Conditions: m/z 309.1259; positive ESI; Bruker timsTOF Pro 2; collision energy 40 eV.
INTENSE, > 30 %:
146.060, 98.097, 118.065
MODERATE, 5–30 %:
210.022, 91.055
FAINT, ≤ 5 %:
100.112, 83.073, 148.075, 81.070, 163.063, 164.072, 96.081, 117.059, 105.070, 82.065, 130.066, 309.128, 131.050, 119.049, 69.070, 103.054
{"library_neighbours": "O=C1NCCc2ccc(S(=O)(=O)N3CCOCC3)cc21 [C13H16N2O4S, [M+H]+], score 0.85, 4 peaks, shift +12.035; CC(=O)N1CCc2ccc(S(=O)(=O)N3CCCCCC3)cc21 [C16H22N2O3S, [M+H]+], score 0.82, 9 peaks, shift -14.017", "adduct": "[M+H]+", "candidate_formulas": "C14H22ClFO4 (-1.4 ppm), C8H17FN8O2S (+2.3 ppm), C15H20N2O3S (-2.7 ppm), C10H17F5N2O3 (+8.7 ppm), C12H19ClF2N4O (-9.5 ppm); 42 CHNOPSFCl formulas within 10 ppm", "formula": "C15H20N2O3S", "smiles": "CC1(C)CCN(S(=O)(=O)c2ccc3c(c2)C(=O)NCC3)C1", "name": "7-[(3,3-dimethylpyrrolidin-1-yl)sulfonyl]-1,2,3,4-tetrahydroisoquinolin-1-one"}
